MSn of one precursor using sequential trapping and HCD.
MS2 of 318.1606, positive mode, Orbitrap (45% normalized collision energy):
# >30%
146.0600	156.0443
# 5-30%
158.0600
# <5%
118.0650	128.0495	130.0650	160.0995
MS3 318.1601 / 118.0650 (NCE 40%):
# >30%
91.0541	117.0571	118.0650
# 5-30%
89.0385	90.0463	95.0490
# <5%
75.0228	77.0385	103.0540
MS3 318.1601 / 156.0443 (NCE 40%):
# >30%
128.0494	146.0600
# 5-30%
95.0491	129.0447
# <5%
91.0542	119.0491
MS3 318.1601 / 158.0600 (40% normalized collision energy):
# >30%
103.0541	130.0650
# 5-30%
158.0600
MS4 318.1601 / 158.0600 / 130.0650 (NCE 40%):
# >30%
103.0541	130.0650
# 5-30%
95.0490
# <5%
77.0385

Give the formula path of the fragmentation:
C20H20N3O+, minus C12H12N2O gives C8H8N+
C20H20N3O+, minus C10H14N2 gives C10H6NO+
C20H20N3O+, minus C10H12N2 gives C10H8NO+, minus CO gives C9H8N+
ADDUCT	[M+H]+
FORMULA	C20H19N3O
SMILES	O=C(c1cncc2ccccc12)N1CCN(c2ccccc2)CC1
